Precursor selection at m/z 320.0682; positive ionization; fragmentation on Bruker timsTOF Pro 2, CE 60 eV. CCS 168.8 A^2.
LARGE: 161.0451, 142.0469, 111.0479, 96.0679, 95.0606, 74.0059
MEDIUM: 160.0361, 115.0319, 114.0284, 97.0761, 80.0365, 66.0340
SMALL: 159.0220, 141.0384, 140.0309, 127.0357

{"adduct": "[M+H]+", "neutral_mass": "319.0602", "candidate_formulas": "C15H14NO5P (-0.1 ppm), C12H12F3N3O2S (+2.2 ppm), C9H20Cl2N3O3P (-3.2 ppm), C10H14F4NO4P (+4.0 ppm), C12H9F4N3O3 (+9.2 ppm); 75 CHNOPSFCl formulas within 10 ppm", "formula": "C12H12F3N3O2S", "fragments": "97.0761 C5H9N2+; 96.0679 C5H8N2+; 95.0606 C5H7N2+", "rdbe": "7", "smiles": "Cc1nc(S(=O)(=O)Nc2ccc(C(F)(F)F)cc2)cn1C"}
